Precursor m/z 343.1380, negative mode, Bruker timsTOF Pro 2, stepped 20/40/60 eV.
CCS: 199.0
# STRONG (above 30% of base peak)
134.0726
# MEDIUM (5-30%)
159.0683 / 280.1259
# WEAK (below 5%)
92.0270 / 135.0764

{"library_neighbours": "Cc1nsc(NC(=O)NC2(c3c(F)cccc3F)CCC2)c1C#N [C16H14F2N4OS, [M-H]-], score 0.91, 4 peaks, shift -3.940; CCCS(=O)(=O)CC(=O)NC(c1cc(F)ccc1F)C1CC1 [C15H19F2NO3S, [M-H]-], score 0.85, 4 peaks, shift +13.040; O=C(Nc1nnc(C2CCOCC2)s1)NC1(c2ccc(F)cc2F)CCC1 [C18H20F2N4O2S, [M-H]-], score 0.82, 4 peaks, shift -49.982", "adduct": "[M-H]-", "formula": "C18H18F2N4O", "fragments": "134.0726 C7H8N3-", "smiles": "O=C(Nc1ccc(C2CC2)nn1)NC1(c2c(F)cccc2F)CCC1"}
